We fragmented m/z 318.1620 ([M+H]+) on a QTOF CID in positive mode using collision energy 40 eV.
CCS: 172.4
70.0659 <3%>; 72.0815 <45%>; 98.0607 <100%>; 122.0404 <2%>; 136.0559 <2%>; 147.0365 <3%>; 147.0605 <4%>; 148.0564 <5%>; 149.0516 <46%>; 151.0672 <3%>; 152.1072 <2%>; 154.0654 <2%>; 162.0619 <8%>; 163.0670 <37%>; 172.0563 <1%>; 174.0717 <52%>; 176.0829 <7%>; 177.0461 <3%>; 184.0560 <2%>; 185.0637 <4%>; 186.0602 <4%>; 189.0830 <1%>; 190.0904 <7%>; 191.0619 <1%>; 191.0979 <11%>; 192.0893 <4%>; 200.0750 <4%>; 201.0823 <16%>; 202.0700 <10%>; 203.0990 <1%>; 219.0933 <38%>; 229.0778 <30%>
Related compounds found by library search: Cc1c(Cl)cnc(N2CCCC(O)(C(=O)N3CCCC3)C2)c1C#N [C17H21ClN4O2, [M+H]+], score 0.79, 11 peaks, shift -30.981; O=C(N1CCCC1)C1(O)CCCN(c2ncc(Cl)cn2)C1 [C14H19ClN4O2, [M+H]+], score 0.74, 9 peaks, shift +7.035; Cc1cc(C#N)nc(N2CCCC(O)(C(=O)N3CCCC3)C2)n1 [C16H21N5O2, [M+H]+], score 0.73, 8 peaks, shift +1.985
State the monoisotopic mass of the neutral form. 317.1540
MolecularFormula: C17H20FN3O2
State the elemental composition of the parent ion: C17H21FN3O2+
Which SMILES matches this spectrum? C1CCCN1C(=O)C1(O)CCCN(c2ccc(F)cc2C#N)C1
